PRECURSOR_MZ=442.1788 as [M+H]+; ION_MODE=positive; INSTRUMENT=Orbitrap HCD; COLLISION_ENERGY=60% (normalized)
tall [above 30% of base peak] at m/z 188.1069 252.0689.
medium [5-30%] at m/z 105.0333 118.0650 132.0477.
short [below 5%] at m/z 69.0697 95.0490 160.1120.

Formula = C23H27N3O4S
Smiles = CCNC(=O)C1Cc2ccccc2N1C(=O)c1ccc(S(=O)(=O)N2CCCCC2)cc1
